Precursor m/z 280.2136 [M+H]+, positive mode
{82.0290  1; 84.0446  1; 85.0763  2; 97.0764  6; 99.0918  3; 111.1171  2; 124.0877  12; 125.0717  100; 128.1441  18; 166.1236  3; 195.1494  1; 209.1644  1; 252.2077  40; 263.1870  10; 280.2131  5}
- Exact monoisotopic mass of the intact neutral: 279.2059
- Provide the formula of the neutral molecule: C14H25N5O
- Loss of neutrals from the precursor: H3N (ammonia) to 263.1870
- Rings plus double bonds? 5
- Putative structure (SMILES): NCCCn1cc(C(=O)NCCCC2CCCC2)nn1
- Instrument: Bruker timsTOF Pro 2
- Energy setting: 20/40/60 eV combined
- Collision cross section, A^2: 190.0
